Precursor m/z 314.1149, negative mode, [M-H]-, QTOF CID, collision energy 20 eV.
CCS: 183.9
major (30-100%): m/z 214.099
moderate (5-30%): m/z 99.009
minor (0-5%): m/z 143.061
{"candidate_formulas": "C16H17N3O4 (+0.9 ppm), C9H14F5N7 (-2.9 ppm), C19H16F3N (-4.1 ppm), C17H18FN3S (+5.2 ppm); 44 CHNOPSFCl formulas within 10 ppm", "formula": "C16H17N3O4", "fragments": "214.099 C12H12N3O-; 143.061 C9H7N2-; 99.009 C4H3O3-", "smiles": "CCNC(=O)c1cc(NC(=O)CCC(=O)O)nc2ccccc12"}
